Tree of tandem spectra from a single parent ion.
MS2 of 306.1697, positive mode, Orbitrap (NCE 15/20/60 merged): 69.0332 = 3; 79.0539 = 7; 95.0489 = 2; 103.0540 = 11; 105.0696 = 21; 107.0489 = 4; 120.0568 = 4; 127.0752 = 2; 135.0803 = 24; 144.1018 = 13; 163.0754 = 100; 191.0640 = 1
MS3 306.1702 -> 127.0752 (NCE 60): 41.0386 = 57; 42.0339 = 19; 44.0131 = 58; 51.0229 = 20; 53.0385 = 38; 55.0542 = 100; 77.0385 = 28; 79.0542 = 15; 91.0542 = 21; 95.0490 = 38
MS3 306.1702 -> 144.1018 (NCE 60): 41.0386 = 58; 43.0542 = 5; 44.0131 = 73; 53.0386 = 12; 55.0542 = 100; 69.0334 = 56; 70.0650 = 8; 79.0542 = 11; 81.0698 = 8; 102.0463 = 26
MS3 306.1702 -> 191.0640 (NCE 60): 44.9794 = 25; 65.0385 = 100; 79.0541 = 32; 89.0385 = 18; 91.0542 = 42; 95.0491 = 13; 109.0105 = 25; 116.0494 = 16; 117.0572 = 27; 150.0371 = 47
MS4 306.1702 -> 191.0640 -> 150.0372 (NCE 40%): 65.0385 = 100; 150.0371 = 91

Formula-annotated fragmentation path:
C17H24NO4+ -(C10H13NO2)-> C7H11O2+
C17H24NO4+ -(C10H10O2)-> C7H14NO2+
Question: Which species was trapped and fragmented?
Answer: [M+H]+
Question: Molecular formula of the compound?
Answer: C17H23NO4
Question: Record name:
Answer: (2RS,3SR)-2-ethyl-N-[(4S)-6-methoxy-3,4-dihydro-2H-1-benzopyran-4-yl]oxolane-3-carboxamide
Question: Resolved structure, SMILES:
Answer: C1COC(CC)C1C(=O)NC1CCOc2ccc(OC)cc21
